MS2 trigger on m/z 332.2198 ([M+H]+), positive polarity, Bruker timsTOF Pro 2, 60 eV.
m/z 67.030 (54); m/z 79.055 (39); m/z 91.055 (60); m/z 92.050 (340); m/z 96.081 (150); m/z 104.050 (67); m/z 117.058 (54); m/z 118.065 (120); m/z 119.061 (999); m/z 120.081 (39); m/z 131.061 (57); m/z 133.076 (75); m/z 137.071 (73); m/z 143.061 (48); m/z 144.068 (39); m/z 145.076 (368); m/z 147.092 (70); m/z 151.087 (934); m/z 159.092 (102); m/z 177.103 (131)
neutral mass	331.2121
formula	C16H25N7O
rdbe	8
smiles	CCCn1nnnc1CN1CCCC(c2ccnc(COC)n2)C1
